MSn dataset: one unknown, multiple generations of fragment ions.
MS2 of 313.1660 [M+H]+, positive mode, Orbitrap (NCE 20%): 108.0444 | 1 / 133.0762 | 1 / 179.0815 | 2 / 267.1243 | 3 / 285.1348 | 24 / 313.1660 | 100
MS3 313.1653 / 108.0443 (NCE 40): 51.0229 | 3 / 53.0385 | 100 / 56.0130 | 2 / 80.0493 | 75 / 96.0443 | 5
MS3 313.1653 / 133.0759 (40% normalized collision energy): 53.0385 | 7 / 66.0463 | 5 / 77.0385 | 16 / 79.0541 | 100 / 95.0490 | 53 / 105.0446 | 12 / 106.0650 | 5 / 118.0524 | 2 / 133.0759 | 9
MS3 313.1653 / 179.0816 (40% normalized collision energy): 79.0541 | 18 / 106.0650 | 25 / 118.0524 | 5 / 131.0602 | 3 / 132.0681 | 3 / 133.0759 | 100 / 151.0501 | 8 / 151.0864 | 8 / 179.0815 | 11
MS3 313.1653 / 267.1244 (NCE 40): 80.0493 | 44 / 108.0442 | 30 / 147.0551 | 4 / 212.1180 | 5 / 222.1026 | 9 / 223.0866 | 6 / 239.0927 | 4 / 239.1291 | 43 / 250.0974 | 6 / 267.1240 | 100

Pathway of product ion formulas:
C17H21N4O2+, minus C11H15N3O gives C6H6NO+
C17H21N4O2+, minus C9H12N2O2 gives C8H9N2+
C17H21N4O2+, minus C8H10N2 gives C9H11N2O2+
C17H21N4O2+, minus C2H6O gives C15H15N4O+
- What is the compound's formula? C17H20N4O2
- Inferred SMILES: CCOc1cc(CNC(=O)c2ncnc3c2CCCC3)ccn1
- Name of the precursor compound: N-[(2-Ethoxypyridin-4-yl)methyl]-5,6,7,8-tetrahydroquinazoline-4-carboxamide
